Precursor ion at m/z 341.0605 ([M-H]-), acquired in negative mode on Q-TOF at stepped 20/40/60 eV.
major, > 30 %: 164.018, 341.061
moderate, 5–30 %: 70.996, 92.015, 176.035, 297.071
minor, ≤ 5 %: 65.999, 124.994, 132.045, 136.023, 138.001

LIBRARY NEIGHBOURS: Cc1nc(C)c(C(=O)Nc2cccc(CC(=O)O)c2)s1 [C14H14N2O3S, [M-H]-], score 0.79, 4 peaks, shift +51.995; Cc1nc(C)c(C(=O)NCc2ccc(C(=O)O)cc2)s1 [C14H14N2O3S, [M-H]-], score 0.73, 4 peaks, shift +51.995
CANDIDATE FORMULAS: C17H14N2O4S (+1.0 ppm), C9H18N4O6S2 (+2.9 ppm), C12H9F3N6O3 (-3.1 ppm); 110 CHNOPSFCl formulas within 10 ppm
FORMULA: C17H14N2O4S
FRAGMENTS: 297.071 C16H13N2O2S-; 176.035 C9H6NO3-; 164.018 C8H6NOS-; 138.001 C6H4NOS-; 136.023 C7H6NS-; 132.045 C8H6NO-
SMILES: O=C(Cc1csc(-c2ccoc2)n1)NCc1cccc(C(=O)O)c1
